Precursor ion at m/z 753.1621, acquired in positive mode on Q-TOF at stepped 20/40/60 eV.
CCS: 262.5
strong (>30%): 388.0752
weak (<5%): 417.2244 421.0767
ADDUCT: [2M+Na]+
FORMULA: C16H19N3O3S2
